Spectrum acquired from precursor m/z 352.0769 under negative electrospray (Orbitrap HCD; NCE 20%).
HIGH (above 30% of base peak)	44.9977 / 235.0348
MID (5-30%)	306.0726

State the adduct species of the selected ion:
[M+HCOO]-
Provide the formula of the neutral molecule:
C14H14FN3O2S
Annotate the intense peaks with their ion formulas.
306.0726 C14H13FN3O2S-; 235.0348 C11H8FN2OS-
Rings/DBs:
9
What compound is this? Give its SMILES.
c1(F)ccccc1CNC(=O)c1csc(C(=O)NCC)n1
